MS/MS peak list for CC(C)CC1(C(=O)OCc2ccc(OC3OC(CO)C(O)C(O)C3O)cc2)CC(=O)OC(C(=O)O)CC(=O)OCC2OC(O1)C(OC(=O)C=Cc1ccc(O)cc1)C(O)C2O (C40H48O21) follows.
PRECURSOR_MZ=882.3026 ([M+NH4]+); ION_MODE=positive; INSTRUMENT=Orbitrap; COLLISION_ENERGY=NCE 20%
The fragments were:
{597.182, 153}
{309.097, 38}
{273.075, 31}
{255.065, 90}
{231.065, 116}
{177.039, 21}
{147.044, 477}
{107.049, 999}
